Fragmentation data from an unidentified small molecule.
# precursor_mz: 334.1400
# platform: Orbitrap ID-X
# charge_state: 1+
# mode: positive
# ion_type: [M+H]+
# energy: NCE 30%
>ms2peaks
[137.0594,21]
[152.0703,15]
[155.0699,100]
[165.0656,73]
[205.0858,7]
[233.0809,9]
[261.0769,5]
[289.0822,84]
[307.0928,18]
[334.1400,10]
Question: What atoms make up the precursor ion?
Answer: C16H20N3O5+
Question: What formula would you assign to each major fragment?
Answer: 289.0822 C14H13N2O5+; 137.0594 C8H9O2+
Question: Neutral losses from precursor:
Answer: C2H7N (dimethylamine or ethylamine) to 289.0822
Question: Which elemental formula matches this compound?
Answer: C16H19N3O5
Question: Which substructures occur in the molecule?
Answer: amide, methoxy, benzene ring
Question: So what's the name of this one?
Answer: 1-(3,4-DIMETHOXYPHENYL)-N-ETHYL-6-METHOXY-4-OXO-1,4-DIHYDROPYRIDAZINE-3-CARBOXAMIDE
Question: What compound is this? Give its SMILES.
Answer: CCNC(=O)c1nn(-c2ccc(OC)c(OC)c2)c(OC)cc1=O
